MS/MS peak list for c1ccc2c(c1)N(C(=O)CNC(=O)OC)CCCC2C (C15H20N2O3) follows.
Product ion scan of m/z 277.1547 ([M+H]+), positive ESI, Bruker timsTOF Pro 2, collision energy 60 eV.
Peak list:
[118.065,100] [C8H8N+]|[120.081,58] [C8H10N+]|[106.066,57] [C7H8N+]|[91.055,53] [C7H7+]|[146.097,22] [C10H12N+]|[117.057,20] [C8H7N+]|[77.039,18] [C6H5+]|[132.081,17] [C9H10N+]
CCS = 161.1
